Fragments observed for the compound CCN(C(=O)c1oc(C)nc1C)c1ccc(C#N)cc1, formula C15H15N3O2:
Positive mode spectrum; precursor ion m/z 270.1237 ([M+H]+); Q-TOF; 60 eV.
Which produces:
77.040 13
90.035 25
97.053 12
101.040 18
102.035 100
103.043 12
116.049 15
117.045 25
127.042 16
128.050 27
129.045 35
130.041 20
131.061 15
145.040 38
153.046 18
155.060 23
